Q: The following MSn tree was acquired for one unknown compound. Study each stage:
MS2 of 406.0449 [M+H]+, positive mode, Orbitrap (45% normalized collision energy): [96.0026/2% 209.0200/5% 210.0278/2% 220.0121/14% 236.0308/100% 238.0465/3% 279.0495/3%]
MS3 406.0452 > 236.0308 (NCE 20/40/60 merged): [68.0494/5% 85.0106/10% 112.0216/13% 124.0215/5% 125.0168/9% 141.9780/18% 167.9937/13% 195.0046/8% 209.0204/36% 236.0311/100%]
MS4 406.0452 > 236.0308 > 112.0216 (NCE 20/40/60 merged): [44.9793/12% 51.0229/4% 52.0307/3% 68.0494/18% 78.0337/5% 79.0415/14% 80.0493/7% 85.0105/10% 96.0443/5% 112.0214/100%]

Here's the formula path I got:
C18H17ClN3O2S2+ -(C8H7ClO2)-> C10H10N3S2+ -(C5H4N2S)-> C5H6NS+
1. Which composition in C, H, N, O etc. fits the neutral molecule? C18H16ClN3O2S2
2. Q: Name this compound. GNF-Pf-2618
3. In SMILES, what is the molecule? C(Oc1ccc(Cl)cc1)C(=O)N1CCc2nc(-c3csc(C)n3)sc2C1
